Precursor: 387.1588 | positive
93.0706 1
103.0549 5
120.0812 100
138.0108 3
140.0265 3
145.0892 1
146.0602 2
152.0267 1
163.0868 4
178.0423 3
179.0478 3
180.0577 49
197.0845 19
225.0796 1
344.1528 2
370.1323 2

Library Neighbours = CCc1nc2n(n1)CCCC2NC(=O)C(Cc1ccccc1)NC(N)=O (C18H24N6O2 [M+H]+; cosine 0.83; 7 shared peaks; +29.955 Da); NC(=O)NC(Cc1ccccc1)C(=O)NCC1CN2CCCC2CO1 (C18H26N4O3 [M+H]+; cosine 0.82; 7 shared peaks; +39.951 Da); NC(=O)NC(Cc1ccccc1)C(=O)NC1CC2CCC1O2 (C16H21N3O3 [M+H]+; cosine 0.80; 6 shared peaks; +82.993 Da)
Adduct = [M+H]+
Candidate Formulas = C20H23ClN4O2 (+1.5 ppm), C18H24F6S (+3.2 ppm), C16H31ClO6S (-3.8 ppm), C12H28Cl2N8S (-5.0 ppm); 111 CHNOPSFCl formulas within 10 ppm
Formula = C20H23ClN4O2
Fragments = 197.0845 C10H14ClN2+, 180.0577 C10H11ClN+, 120.0812 C8H10N+
Diagnostic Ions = 120.0812 = phenylalanine immonium
Smiles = NC(=O)NC(Cc1ccccc1)C(=O)NC1CCN(c2ccc(Cl)cc2)C1
Instrument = Bruker timsTOF Pro 2
Collision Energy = 40 eV
Ccs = 195.1
